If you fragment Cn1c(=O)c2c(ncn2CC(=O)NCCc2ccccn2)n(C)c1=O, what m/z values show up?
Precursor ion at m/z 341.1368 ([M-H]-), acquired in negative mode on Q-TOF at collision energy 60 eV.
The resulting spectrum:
Dominant (>30%): [164.0341 179.0566 [C7H7N4O2-] 122.0355]
Intermediate (5-30%): [79.0290 179.0618 93.0336 135.0317 [C5H3N4O-] 136.0506 108.0570]
Minor (<5%): [135.0442]
CCS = 183.5
